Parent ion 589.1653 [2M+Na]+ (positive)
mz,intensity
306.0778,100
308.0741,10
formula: C13H17NO4S
fragments: 306.0778 C13H17NNaO4S+
instrument: Bruker timsTOF Pro 2
collision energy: stepped 20/40/60 eV
ccs: 241.4
